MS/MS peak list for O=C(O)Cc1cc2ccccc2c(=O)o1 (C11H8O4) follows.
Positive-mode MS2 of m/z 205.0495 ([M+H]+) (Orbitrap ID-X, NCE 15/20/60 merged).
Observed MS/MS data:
205.0495 91 C11H9O4+
159.0439 999 C10H7O2+
131.0489 323 C9H7O+
103.0538 755 C8H7+
95.0488 114
77.0382 22 C6H5+
